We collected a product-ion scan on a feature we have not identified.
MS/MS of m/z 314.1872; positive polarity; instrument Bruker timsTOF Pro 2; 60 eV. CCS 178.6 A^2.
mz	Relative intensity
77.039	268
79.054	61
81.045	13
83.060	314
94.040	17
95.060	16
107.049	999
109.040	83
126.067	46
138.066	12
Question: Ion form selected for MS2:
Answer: [M+H]+
Question: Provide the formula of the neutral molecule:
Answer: C18H23N3O2
Question: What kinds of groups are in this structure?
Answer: amide, phenol, benzene ring, pyrazole
Question: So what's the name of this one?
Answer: N-cyclohexyl-N-[(4-hydroxyphenyl)methyl]-1-methyl-1H-pyrazole-5-carboxamide
Question: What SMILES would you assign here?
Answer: C1CCCCC1N(Cc1ccc(O)cc1)C(=O)c1ccnn1C
